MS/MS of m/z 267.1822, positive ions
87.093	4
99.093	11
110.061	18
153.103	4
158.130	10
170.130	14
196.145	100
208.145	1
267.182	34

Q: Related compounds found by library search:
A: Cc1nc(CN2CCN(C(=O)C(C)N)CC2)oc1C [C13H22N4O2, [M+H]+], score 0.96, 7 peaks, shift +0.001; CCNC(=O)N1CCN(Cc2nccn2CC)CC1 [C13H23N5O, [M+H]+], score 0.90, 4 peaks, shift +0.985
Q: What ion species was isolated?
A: [M+H]+
Q: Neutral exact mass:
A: 266.1743
Q: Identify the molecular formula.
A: C13H22N4O2
Q: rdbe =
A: 5
Q: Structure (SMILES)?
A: CNCC(=O)N1CCN(Cc2nc(C)c(C)o2)CC1
Q: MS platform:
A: Bruker timsTOF Pro 2
Q: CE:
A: 20 eV
Q: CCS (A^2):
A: 158.6
